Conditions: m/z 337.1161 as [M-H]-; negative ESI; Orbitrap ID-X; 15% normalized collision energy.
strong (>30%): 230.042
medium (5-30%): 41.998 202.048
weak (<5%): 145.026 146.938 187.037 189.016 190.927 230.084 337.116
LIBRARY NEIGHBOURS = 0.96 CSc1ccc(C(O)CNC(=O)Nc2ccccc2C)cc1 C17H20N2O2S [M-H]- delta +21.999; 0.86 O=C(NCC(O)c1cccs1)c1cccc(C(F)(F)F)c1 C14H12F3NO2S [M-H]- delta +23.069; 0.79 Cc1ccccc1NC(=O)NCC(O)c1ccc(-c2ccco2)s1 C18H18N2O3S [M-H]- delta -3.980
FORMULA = C17H17F3N2O2
PRECURSOR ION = C17H16F3N2O2-
FRAGMENTS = 41.998 CNO-
SMILES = Cc1ccc(NC(=O)NCC(O)c2ccc(C(F)(F)F)cc2)cc1
